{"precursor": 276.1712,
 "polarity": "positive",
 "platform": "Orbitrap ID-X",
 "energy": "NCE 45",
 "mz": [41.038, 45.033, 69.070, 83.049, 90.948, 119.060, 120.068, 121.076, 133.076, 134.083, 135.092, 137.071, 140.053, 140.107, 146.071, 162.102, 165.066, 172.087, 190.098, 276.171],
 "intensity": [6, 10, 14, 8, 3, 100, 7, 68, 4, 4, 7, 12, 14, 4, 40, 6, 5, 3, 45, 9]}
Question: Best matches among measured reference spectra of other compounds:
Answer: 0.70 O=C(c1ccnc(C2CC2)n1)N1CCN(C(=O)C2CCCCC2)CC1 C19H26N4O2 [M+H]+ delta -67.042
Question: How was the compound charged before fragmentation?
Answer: [M+H]+
Question: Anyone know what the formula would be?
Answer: C15H21N3O2
Question: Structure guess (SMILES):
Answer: CCC1(C)COCCN1C(=O)c1ccnc(C2CC2)n1
Question: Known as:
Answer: 4-(2-cyclopropylpyrimidine-4-carbonyl)-3-ethyl-3-methylmorpholine
